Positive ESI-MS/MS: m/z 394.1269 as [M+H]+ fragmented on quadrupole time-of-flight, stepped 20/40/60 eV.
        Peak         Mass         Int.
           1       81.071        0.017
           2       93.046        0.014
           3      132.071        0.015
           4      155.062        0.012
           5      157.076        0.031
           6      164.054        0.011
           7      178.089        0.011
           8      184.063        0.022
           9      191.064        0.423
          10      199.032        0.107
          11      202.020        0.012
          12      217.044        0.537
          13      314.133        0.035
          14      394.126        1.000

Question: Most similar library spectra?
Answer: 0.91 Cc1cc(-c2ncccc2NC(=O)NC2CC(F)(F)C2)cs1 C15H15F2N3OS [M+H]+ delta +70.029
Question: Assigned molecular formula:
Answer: C18H23N3O3S2
Question: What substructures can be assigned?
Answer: sulfone, urea, pyridine, thiophene
Question: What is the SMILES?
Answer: Cc1cc(-c2ncccc2NC(=O)NC2CCC(S(C)(=O)=O)CC2)cs1
